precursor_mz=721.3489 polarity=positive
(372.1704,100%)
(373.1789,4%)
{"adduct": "[2M+Na]+", "formula": "C21H23N3O2", "instrument": "Bruker timsTOF Pro 2", "collision_energy": "40 eV", "ccs": "274.9"}
